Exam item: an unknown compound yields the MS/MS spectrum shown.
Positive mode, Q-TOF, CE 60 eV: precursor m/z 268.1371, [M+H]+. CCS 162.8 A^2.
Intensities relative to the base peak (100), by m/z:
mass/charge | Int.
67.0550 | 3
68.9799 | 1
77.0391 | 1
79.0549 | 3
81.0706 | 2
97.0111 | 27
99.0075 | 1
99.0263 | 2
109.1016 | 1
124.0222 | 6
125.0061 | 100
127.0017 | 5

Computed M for [M+H]+: 268.1371 - 1.0073 = 267.1298
10 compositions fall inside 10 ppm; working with C14H21NO2S (+2.0 ppm; RDBE 5).
Diagnostic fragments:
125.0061 C6H5OS+, loss of C8H17NO
124.0222 C6H6NS+, loss of C8H16O2
97.0111 C5H5S+, loss of C9H17NO2
79.0549 C6H7+, loss of C8H15NO2S
Best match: 5-methyl-N-(2,2,5,5-tetramethyloxolan-3-yl)thiophene-2-carboxamide (C14H21NO2S), SMILES Cc1ccc(C(=O)NC2CC(C)(C)OC2(C)C)s1
Stereochemistry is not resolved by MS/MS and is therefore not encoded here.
